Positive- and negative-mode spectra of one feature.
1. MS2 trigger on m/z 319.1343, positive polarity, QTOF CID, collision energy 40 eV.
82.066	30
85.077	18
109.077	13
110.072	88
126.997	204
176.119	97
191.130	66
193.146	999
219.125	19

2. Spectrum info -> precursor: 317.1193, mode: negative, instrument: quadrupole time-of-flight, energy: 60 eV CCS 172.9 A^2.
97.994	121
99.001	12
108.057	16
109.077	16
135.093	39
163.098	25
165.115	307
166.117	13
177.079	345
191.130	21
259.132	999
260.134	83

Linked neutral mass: 318.1270 from 319.1343 as [M+H]+; 318.1266 from 317.1193 as [M-H]-
Q: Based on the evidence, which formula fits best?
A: C14H18N6OS
Q: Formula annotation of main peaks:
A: from the [M+H]+ precursor, 193.146 C10H17N4+, 191.130 C10H15N4+, 176.119 C10H14N3+, 126.997 C4H3N2OS+, 110.072 C5H8N3+
Q: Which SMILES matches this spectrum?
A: O=C(Nc1nccs1)N1CCC(c2nnc3n2CCC3)CC1
